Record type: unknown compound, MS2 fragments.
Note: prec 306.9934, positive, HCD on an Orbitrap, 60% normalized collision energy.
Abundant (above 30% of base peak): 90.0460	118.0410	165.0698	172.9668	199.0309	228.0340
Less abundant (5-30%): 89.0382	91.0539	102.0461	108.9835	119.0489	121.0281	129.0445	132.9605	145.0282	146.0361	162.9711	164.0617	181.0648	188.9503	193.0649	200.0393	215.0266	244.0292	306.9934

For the [M+H]+ case the neutral comes to 306.9934 - 1.0073 = 305.9861 Da.
39 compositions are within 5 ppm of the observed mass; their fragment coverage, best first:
C6H10Cl2FN4O3P +3.1 ppm, 86%
C15H8Cl2O3 +3.5 ppm, 86%
C14H8ClO4P +4.1 ppm, 86%
C10H5ClF2N2O5 +2.0 ppm, 75%
Candidate C15H8Cl2O3 preferred (+3.5 ppm, RDBE 11); candidates such as C14H8ClO4P achieve the same coverage only with more heteroatom kinds.
Fragment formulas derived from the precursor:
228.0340 C14H9ClO+, loss of CClO2
193.0649 C14H9O+, loss of CCl2O2
146.0361 C9H6O2+, loss of C6H3Cl2O
118.0410 C8H6O+, loss of C7H3Cl2O2
102.0461 C8H6+, loss of C7H3Cl2O3
Structural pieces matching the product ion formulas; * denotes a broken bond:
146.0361 *c1cc(=O)oc2ccccc12
Spectrum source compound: O=c1cc(Oc2c(Cl)cccc2Cl)c2ccccc2o1, C15H8Cl2O3.
